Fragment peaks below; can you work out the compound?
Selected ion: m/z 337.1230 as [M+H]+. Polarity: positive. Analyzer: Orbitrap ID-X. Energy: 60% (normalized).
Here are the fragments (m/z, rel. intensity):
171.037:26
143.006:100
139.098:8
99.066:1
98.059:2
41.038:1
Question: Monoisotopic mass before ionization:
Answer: 336.1153
Question: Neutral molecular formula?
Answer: C16H18ClFN4O
Question: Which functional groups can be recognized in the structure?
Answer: amide; benzene ring; aryl fluoride; aryl chloride
Question: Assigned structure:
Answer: Cc1nnc(NC(=O)C(C)(C)c2ccc(Cl)cc2F)n1C1CC1
